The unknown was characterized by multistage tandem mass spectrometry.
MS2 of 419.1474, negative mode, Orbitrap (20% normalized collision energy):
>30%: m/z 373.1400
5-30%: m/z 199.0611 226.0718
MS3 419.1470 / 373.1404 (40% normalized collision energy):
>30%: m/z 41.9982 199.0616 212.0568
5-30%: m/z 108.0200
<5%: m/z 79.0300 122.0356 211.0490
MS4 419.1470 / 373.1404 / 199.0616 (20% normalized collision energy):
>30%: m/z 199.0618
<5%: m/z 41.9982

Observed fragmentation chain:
C21H19N6O4-, minus CH2O2 gives C20H17N6O2-
What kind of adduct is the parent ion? [M+HCOO]-
Formula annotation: C20H18N6O2
So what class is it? Benzenoids > Benzene and substituted derivatives > Anilides
Can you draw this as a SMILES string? Cc1ccc(C)c(NC(=O)Cn2cnc(-c3noc(-c4ccncc4)n3)c2)c1
